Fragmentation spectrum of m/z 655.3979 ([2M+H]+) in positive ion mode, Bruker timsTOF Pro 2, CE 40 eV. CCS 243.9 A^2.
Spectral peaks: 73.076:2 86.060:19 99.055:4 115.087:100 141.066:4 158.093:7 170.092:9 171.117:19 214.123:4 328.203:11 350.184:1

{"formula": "C19H25N3O2", "smiles": "O=C1CCN(C(=O)NCC2CC23CCCc2ccccc23)CCN1"}
